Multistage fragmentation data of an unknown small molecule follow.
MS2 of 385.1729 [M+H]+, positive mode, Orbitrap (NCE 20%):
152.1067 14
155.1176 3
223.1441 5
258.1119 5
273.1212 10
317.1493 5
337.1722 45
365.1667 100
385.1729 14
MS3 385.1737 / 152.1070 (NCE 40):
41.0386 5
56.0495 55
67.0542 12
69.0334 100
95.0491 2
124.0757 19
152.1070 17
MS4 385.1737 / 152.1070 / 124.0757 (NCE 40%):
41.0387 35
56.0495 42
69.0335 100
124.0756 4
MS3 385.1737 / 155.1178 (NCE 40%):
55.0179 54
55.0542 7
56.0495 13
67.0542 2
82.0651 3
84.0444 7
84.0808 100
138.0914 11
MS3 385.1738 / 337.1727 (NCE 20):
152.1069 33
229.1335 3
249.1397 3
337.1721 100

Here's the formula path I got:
C19H24F3N2O3+, minus C10H10F3NO2 gives C9H14NO+, minus C2H4 gives C7H10NO+
C19H24F3N2O3+, minus C11H9F3O2 gives C8H15N2O+
C19H24F3N2O3+, minus CHFO gives C18H23F2N2O2+
Provide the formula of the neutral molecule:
C19H23F3N2O3
Deduced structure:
C(C)(Oc1ccccc1C(F)(F)F)C(=O)N1CCC(NC(=O)C2CC2)CC1
